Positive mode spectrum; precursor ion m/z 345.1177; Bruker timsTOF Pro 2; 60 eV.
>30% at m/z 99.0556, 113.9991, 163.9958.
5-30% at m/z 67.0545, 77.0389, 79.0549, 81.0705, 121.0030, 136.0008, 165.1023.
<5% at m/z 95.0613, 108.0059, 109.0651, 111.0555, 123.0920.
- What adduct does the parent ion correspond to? [M+H]+
- Monoisotopic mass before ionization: 344.1096
- Give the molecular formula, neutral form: C14H15F3N4O3
- Groups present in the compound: amide; trifluoromethyl
- Candidate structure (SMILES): C1CC(Cc2nnc(C)o2)CC1NC(=O)c1ncoc1C(F)(F)F
